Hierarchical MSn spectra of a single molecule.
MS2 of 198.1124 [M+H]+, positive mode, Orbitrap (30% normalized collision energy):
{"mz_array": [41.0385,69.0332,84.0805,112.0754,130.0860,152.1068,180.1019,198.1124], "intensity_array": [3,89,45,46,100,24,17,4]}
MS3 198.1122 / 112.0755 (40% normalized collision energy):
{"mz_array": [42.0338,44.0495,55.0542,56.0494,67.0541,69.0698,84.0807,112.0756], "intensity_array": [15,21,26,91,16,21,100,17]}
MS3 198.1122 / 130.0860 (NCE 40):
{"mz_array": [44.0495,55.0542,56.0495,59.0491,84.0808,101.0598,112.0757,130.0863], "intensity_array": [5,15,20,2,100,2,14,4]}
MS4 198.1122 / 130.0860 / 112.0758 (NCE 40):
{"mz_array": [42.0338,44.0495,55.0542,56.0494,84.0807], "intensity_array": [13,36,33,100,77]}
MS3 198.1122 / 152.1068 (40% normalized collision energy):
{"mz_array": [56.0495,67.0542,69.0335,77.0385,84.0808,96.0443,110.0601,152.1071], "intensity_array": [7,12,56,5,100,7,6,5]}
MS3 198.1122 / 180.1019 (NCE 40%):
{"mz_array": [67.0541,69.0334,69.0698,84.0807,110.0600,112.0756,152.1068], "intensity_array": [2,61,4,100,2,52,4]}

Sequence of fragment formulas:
C10H16NO3+, minus C4H6O2 gives C6H10NO+
C10H16NO3+, minus C4H4O gives C6H12NO2+, minus H2O gives C6H10NO+
C10H16NO3+, minus CH2O2 gives C9H14NO+
C10H16NO3+, minus H2O gives C10H14NO2+
Top-ranked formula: C10H15NO3
Identify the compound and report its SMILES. O=C(O)C1CCCN(C(=O)C2CC2)C1
